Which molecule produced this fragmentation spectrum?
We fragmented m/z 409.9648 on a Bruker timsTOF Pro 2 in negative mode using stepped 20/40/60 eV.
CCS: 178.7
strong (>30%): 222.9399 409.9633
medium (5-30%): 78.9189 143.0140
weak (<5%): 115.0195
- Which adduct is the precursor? [M-H]-
- Label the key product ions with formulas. 222.9399 C9H4BrO2-, 143.0140 C9H3O2-, 78.9189 Br-
- Precursor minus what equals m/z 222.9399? C8H4F3NO
- Class-specific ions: 78.9189 = bromide
- Write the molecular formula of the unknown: C17H9BrF3NO3
- Molecular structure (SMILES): O=C(Nc1ccccc1C(F)(F)F)c1cc(=O)c2ccc(Br)cc2o1
